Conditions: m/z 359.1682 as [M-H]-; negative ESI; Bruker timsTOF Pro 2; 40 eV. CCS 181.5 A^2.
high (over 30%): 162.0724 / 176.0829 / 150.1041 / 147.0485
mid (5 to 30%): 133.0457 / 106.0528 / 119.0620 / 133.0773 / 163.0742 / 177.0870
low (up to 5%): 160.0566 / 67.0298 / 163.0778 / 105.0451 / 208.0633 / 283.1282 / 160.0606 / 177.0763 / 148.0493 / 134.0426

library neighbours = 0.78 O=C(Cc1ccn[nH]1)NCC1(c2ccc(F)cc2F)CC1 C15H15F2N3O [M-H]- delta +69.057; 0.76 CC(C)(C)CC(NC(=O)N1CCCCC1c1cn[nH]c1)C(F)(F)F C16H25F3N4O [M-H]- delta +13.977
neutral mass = 360.1762
formula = C19H22F2N4O
precursor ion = C19H21F2N4O-
smiles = O=C(NCC1(c2ccc(F)cc2F)CC1)N1CCCCC1c1cn[nH]c1
name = N-{[1-(2,4-difluorophenyl)cyclopropyl]methyl}-2-(1H-pyrazol-4-yl)piperidine-1-carboxamide
